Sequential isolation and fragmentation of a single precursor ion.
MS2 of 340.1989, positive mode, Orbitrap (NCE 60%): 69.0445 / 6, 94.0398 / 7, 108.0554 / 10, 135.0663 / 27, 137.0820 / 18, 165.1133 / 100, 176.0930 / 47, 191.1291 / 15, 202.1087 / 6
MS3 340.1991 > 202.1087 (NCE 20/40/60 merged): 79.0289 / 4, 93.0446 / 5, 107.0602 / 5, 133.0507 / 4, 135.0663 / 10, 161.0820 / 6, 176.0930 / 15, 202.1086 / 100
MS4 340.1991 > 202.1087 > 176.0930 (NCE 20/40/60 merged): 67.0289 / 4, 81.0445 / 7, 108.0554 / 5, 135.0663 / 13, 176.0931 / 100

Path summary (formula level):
C16H22N9+ -(C6H10N4)-> C10H12N5+ -(C2H2)-> C8H10N5+
Which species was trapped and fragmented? [M+H]+. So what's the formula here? C16H21N9. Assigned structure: CCNc1ccnc(N2CCN(c3nccn4c(C)nnc34)CC2)n1.
